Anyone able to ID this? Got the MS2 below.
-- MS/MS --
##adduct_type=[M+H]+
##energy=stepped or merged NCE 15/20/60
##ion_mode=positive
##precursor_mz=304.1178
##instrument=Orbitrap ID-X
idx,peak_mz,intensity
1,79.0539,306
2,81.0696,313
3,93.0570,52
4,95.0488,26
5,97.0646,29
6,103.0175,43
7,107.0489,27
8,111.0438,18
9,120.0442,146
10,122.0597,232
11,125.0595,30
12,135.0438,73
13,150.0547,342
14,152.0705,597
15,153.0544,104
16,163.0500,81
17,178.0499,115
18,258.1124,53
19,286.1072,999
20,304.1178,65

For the [M+H]+ case the neutral comes to 304.1178 - 1.0073 = 303.1105 Da.
20 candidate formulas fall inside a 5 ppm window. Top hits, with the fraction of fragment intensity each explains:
C14H19F2NO2S +0.2 ppm, 98%
C16H17NO5 -0.5 ppm, 98%
C9H17N7O3S -2.8 ppm, 100%
C13H18FNO6 -4.3 ppm, 93%
Result: C16H17NO5 (-0.5 ppm, RDBE 9). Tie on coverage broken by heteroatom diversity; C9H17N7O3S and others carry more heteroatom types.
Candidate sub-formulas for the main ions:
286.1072 C16H16NO4+, loss of water (H2O)
152.0705 C8H10NO2+, loss of C8H8O3
150.0547 C8H8NO2+, loss of C8H10O3
81.0696 C6H9+, loss of C10H9NO5
79.0539 C6H7+, loss of C10H11NO5
Bond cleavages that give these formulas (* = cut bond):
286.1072 *C(=O)C1CC=CCC1C(=O)Nc1ccc(C(=O)OC)cc1
152.0705 *Nc1ccc(C(=O)OC)cc1
150.0547 *Nc1ccc(C(=O)OC)cc1
81.0696 *C1CC=CCC1*
The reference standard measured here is 6-{[4-(methoxycarbonyl)anilino]carbonyl}-3-cyclohexene-1-carboxylic acid, C16H17NO5, COC(=O)c1ccc(NC(=O)C2CC=CCC2C(=O)O)cc1.
